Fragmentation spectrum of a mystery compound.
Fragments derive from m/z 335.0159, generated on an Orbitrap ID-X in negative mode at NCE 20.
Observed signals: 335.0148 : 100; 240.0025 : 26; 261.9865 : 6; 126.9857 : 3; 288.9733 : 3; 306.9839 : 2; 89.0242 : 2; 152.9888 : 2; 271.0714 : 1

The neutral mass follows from [M-H]- as 335.0159 + 1.0073 = 336.0232 Da.
Formula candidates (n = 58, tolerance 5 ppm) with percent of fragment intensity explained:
C12H14FO6PS -0.3 ppm, 94%
C9H13ClN6O2S2 +0.5 ppm, 94%
C10H8F3N4O4P -1.0 ppm, 98%
C14H12N2O4S2 -2.0 ppm, 100%
C8H11F3N2O7S -2.2 ppm, 98%
Assigned: C14H12N2O4S2; ppm error -2.0; rings + double bonds 10.
Sub-formulas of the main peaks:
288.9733 C12H5N2O3S2-, loss of ethanol (C2H6O)
261.9865 C11H6N2O2S2-, loss of C3H5O2
240.0025 C9H8N2O2S2-, loss of C5H3O2
Give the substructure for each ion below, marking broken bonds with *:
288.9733 *C(=O)c1sc(NC(=O)c2ccco2)c(SC#N)c1C
261.9865 *c1sc(NC(=O)c2ccco2)c(SC#N)c1C
240.0025 *Nc1sc(C(=O)OCC)c(C)c1SC#N
Correct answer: CCOC(=O)c1sc(NC(=O)c2ccco2)c(SC#N)c1C with formula C14H12N2O4S2
